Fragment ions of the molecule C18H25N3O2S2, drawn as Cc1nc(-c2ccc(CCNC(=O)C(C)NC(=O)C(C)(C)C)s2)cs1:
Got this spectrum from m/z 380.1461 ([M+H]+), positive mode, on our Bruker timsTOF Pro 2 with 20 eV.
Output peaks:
strong (>30%): 225.052 [C10H13N2S2+]
medium (5-30%): 128.108 [C7H14NO+] 156.103 [C8H14NO2+] 208.026 [C10H10NS2+] 380.148 [C18H26N3O2S2+]
CCS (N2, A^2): 184.3
